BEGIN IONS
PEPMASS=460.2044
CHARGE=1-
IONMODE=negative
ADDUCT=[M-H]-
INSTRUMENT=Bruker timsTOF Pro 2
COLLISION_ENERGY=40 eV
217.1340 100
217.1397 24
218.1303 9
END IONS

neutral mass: 461.2115
candidate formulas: C27H28FN3O3 (+0.4 ppm), C23H37Cl2NO4 (+3.7 ppm), C22H34F3N3S2 (-6.4 ppm), C13H30F2N9O5P (+8.9 ppm); 165 CHNOPSFCl formulas within 10 ppm
formula: C27H28FN3O3
precursor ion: C27H27FN3O3-
fragments: 218.1303 C12H16N3O-, 217.1340 C13H17N2O-
smiles: c1(CNC(=O)N2CCC(C(=O)NCc3ccccc3)CC2)ccccc1Oc1ccc(F)cc1
